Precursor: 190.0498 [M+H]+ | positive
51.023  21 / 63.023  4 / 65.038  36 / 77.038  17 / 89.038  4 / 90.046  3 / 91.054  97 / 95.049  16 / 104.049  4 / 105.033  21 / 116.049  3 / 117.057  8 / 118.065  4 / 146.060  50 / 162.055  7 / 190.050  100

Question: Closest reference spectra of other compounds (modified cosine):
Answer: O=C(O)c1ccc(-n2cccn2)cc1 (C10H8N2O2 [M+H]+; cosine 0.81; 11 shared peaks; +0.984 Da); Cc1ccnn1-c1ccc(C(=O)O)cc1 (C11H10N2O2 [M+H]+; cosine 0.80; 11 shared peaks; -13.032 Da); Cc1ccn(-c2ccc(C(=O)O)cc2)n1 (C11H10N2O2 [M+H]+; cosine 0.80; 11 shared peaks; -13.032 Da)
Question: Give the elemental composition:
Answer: C10H7NO3
Question: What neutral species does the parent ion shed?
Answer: CO2 (carbon dioxide) to 146.060
Question: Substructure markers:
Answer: 77.038 = phenyl
Question: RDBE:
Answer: 8
Question: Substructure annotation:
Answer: carboxylic acid, benzene ring
Question: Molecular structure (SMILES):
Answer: O=C(O)c1cnc(-c2ccccc2)o1
Question: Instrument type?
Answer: Orbitrap ID-X, MSn scans merged into one pseudo-MS2
Question: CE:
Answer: merged NCE 20/40/45/60
